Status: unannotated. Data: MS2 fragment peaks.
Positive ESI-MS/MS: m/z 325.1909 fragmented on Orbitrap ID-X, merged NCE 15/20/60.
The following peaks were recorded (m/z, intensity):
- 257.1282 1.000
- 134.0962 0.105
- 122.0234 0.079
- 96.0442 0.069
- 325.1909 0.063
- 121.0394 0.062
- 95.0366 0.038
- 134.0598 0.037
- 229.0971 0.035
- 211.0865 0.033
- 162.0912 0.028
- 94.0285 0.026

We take [M+H]+, so the intact neutral weighs 325.1909 - 1.0073 = 324.1836 Da.
Note: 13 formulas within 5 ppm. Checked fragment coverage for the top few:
C20H24N2O2 -0.5 ppm, 100%
C10H22F2N8O2 +0.8 ppm, 76%
C11H26FN6O2P -0.8 ppm, 78%
C12H26ClFN6O -1.4 ppm, 73%
Record: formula C20H24N2O2; mass accuracy -0.5 ppm; RDBE 10; chosen by fragment support.
Subformula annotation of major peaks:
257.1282 C15H17N2O2+, loss of C5H8
229.0971 C13H13N2O2+, loss of C7H12
211.0865 C13H11N2O+, loss of C7H14O
134.0962 C9H12N+, loss of C11H13NO2
134.0598 C8H8NO+, loss of C12H17NO
122.0234 C6H4NO2+, loss of C14H21N
96.0442 C5H6NO+, loss of C15H19NO
95.0366 C5H5NO+, loss of C15H20NO
We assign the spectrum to 2-(cyclopentyloxy)-N-ethyl-N-(o-tolyl)isonicotinamide, formula C20H24N2O2, SMILES CCN(C(=O)c1ccnc(OC2CCCC2)c1)c1ccccc1C.
